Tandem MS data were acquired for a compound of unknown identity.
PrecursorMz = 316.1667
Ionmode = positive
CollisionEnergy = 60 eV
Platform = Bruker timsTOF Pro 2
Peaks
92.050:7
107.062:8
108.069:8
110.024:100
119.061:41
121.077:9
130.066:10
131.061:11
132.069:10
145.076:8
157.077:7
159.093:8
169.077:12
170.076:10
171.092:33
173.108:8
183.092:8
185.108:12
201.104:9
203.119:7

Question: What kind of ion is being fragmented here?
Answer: [M+H]+
Question: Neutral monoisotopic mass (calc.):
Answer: 315.1583
Question: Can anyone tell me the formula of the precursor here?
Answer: C17H22N3O3+
Question: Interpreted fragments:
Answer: 185.108 C12H13N2+, 171.092 C11H11N2+, 169.077 C11H9N2+, 132.069 C8H8N2+, 131.061 C8H7N2+, 130.066 C9H8N+, 119.061 C7H7N2+, 110.024 C5H4NO2+
Question: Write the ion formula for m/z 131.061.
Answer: C8H7N2+
Question: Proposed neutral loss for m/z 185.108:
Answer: C5H9NO3
Question: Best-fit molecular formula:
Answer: C17H21N3O3
Question: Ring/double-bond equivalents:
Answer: 9
Question: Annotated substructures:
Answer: amide; alcohol; aniline nitrogen; benzene ring; piperidine
Question: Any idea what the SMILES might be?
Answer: Cc1ocnc1C(=O)Nc1ccccc1N1CCC(CO)CC1
